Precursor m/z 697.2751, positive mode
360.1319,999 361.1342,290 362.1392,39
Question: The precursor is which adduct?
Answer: [2M+Na]+
Question: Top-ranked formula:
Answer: C19H19N3O3
Question: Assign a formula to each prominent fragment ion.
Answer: 360.1319 C19H19N3NaO3+
Question: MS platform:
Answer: Bruker timsTOF Pro 2
Question: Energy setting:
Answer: 20 eV
Question: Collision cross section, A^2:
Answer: 246.7
